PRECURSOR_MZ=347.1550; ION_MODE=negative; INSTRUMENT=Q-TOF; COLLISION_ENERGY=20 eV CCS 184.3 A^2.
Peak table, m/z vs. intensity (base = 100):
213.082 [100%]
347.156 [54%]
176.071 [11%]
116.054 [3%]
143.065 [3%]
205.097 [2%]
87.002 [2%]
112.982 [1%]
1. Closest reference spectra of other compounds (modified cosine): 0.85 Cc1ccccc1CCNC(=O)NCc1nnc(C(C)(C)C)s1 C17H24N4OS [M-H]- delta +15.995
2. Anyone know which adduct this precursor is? [M-H]-
3. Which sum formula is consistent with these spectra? C17H24N4O2S
4. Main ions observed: 213.082 C8H13N4OS-, 176.071 C10H10NO2-, 143.065 C6H11N2S-
5. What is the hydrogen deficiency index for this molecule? 8
6. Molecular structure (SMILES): CC(C)(C)c1nnc(CNC(=O)NC(CO)Cc2ccccc2)s1
